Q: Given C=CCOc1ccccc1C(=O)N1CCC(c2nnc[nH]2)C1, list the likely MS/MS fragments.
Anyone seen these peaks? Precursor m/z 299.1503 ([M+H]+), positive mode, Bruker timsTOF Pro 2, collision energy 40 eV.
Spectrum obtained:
91.0553 / 20 C7H7+
105.0707 / 96 C8H9+
115.0550 / 47 C9H7+
121.0291 / 21 C7H5O2+
122.0717 / 29 C6H8N3+
133.0291 / 100 C8H5O2+
133.0654 / 42 C9H9O+
161.0604 / 38 C10H9O2+
CCS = 169.2
